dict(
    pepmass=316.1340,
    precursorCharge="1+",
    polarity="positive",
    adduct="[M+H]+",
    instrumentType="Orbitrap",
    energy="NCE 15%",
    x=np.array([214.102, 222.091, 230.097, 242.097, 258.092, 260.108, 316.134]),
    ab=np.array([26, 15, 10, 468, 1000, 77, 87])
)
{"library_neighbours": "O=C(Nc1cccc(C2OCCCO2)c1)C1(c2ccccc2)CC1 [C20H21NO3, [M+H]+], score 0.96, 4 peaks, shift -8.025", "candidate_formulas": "C15H23Cl2N3 (-0.6 ppm), C18H18FNO3 (-1.1 ppm), C12H26ClNO4S (-1.2 ppm), C13H19ClFN5O (+1.6 ppm), C12H24Cl2FN3O (-4.2 ppm); 23 CHNOPSFCl formulas within 5 ppm", "formula": "C18H18FNO3", "fragments": "260.108 C15H15FNO2+, 258.092 C15H13FNO2+, 242.097 C15H13FNO+", "smiles": "c1cc(F)ccc1CC(=O)Nc1cccc(C2OCCCO2)c1"}
